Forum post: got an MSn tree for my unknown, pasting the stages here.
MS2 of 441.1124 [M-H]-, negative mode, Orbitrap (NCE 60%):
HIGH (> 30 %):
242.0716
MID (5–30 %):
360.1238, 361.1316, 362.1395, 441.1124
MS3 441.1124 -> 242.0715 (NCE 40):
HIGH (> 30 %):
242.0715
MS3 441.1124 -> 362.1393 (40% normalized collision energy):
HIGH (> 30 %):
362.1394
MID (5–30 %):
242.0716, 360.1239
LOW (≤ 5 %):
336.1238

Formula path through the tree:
C23H17N6O2S- -(HNO2S)-> C23H16N5-
Question: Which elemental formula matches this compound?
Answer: C23H18N6O2S
Question: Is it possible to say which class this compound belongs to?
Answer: Diazines / Pyrimidines and pyrimidine derivatives
Question: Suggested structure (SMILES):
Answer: c1(S(N)(=O)=O)ccc(Nc2nc(-c3cccc(-c4ccccc4)c3)c3[nH]cnc3n2)cc1
Question: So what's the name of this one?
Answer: CDK2 inhibitor 73
